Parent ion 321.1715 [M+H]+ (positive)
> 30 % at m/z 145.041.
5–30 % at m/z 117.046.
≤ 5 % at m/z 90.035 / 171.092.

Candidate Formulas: C19H20N4O (+1.6 ppm), C15H25FO6 (+2.2 ppm), C15H28O5S (-4.8 ppm); 31 CHNOPSFCl formulas within 10 ppm
Formula: C19H20N4O
Fragments: 145.041 C8H5N2O+; 117.046 C7H5N2+
Groups: amide, aniline nitrogen, benzene ring, piperidine, imidazole
Smiles: O=C(Nc1ccccc1N1CCCCC1)c1ccc2[nH]cnc2c1
Instrument: Bruker timsTOF Pro 2
Collision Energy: 40 eV
Ccs: 178.3
